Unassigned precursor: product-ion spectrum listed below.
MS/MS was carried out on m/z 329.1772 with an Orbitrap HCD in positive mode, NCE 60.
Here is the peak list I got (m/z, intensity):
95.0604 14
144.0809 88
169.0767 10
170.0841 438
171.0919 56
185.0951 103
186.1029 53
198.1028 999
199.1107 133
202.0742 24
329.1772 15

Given [M+H]+, one obtains M = 329.1772 - 1.0073 = 328.1699 Da.
How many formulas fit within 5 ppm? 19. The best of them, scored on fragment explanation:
C18H21FN4O 0.0 ppm, 99%
C8H19F3N10O +1.2 ppm, 63%
C21H20N4 +3.4 ppm, 99%
C11H18F2N10 +4.7 ppm, 98%
Rather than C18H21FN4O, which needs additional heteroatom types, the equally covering C21H20N4 is selected (+3.4 ppm, RDBE 14).
Annotated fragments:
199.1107 C12H13N3+, loss of C9H8N
198.1028 C12H12N3+, loss of C9H9N
185.0951 C11H11N3+, loss of C10H10N
170.0841 C11H10N2+, loss of C10H11N2
144.0809 C10H10N+, loss of C11H11N3
Fragments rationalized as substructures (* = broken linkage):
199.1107 *CNc1ccc(Nc2ccncc2)cc1
198.1028 *CNc1ccc(Nc2ccncc2)cc1
185.0951 *Nc1ccc(Nc2ccncc2)cc1
170.0841 *c1ccc(Nc2ccncc2)cc1
What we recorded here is Serdemetan, with formula C21H20N4 and SMILES c1ccc2c(CCNc3ccc(Nc4ccncc4)cc3)c[nH]c2c1.
What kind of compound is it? Tryptamines and derivatives
